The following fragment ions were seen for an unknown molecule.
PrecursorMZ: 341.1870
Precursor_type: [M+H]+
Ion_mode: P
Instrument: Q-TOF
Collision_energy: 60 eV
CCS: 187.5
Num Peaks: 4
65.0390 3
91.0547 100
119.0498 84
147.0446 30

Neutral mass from [M+H]+: 341.1870 - 1.0073 = 340.1797 Da.
10 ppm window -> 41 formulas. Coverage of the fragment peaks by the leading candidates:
C17H25FN2O4 -0.3 ppm, 100%
C18H29O4P -1.8 ppm, 100%
C20H24N2O3 +3.0 ppm, 100%
In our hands C20H24N2O3 and C18H29O4P covered the product ions equally; we went with C20H24N2O3 (+3.0 ppm, RDBE 10).
Main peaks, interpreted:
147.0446 C9H7O2+, loss of C11H18N2O
119.0498 C8H7O+, loss of C12H18N2O2
91.0547 C7H7+, loss of C13H18N2O3; benzyl/tropylium
These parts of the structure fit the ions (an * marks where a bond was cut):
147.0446 *C(=O)c1ccc2c(c1)COC2
119.0498 *c1ccc2c(c1)COC2
Assigned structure Cc1ccc(C(CNC(=O)c2ccc3c(c2)COC3)N2CCCC2)o1; molecular formula C20H24N2O3.
